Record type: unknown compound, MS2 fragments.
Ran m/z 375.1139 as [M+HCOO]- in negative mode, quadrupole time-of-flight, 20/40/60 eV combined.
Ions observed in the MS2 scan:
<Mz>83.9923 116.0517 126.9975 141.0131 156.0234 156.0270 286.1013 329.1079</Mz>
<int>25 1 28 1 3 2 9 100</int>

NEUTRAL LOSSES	CH2O2 (formic acid from the adduct) to 329.1079
FORMULA	C16H18N4O2S
SMILES	C1Cc2ccccc2C(NC(=O)NCc2nc(C(N)=O)cs2)C1
